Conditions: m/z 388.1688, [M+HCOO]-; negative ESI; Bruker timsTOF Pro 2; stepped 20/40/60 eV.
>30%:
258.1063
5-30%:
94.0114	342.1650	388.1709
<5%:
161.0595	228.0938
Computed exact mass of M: 343.1707
Possible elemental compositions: C16H23F2N3O3 (-0.4 ppm), C9H23F2N9OS (-2.4 ppm), C11H26FN5O4S (+4.8 ppm), C12H27FN3O5P (+9.8 ppm); 43 CHNOPSFCl formulas within 10 ppm
Elemental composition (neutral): C16H23F2N3O3
Putative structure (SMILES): Cn1cc(C2CN(C(=O)C(F)(F)C3(O)CCCC3)CC2CO)cn1
